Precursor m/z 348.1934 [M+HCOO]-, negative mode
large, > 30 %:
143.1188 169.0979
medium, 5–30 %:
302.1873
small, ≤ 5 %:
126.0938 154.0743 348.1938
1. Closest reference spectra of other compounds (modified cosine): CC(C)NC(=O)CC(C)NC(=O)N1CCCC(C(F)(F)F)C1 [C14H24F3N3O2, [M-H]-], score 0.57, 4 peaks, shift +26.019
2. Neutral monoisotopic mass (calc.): 303.1947
3. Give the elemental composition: C17H25N3O2
4. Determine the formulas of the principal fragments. 302.1873 C17H24N3O2-; 169.0979 C8H13N2O2-; 143.1188 C7H15N2O-
5. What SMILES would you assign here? CCC(C)NC(=O)C(C)NC(=O)NC1CC1c1ccccc1
6. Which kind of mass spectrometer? Bruker timsTOF Pro 2
7. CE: 20/40/60 eV combined
8. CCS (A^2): 189.7
